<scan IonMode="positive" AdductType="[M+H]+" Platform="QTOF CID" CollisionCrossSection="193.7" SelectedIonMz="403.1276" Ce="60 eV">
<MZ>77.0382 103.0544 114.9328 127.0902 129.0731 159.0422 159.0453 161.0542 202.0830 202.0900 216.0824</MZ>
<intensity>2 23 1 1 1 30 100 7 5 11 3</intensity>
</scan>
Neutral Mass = 402.1191
Precursor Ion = C21H18F3N2O3+
Fragments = 202.0830 C10H11F3N+, 159.0422 C8H6F3+, 103.0544 C8H7+
Diagnostic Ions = 77.0382 = phenyl
Formula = C21H17F3N2O3
Rdbe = 13
Groups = amide; lactam; benzene ring; piperazine; furan; trifluoromethyl
Smiles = Cc1ccc2oc(C(=O)N3CCNC(=O)C3c3ccc(C(F)(F)F)cc3)cc2c1
